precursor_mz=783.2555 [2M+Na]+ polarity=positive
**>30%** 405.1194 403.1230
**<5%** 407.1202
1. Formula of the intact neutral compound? C19H25ClN2O2S
2. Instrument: Bruker timsTOF Pro 2
3. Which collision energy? 60 eV
4. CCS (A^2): 277.9
